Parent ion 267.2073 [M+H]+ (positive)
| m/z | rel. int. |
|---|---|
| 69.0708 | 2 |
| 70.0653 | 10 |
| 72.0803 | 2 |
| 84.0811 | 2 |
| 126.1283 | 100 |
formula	C15H26N2O2
diagnostic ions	84.0811 = tetrahydropyridinium (piperidine type)
groups	amide; alcohol; tertiary amine; piperidine
smiles	CC(C)(C(=O)NC1CC12CC(O)C2)N1CCCCC1
name	N-{5-hydroxyspiro[2.3]hexan-1-yl}-2-methyl-2-(piperidin-1-yl)propanamide
instrument	Bruker timsTOF Pro 2
collision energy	60 eV
ccs	166.7
